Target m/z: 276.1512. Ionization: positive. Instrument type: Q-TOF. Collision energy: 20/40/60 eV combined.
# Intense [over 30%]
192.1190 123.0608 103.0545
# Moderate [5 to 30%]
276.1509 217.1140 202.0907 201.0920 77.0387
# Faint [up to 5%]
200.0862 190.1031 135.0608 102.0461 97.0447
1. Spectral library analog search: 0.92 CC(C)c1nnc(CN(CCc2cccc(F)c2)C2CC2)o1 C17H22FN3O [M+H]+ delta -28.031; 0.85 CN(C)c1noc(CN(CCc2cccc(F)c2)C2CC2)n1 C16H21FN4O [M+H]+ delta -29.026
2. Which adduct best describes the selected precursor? [M+H]+
3. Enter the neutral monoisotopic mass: 275.1434
4. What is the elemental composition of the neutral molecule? C15H18FN3O
5. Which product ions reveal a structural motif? 77.0387 = phenyl
6. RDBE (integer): 8
7. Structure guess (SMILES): Cc1nnc(CN(CCc2cccc(F)c2)C2CC2)o1
8. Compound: N-[2-(3-fluorophenyl)ethyl]-N-[(5-methyl-1,3,4-oxadiazol-2-yl)methyl]cyclopropanamine
